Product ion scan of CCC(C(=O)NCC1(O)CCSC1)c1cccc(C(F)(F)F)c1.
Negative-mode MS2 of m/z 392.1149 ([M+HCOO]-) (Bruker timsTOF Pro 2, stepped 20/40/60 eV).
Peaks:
158.0280 6
171.0426 9
185.0583 2
187.0740 33
298.1058 3
346.1105 100
347.0975 10
Collision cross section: 187.4
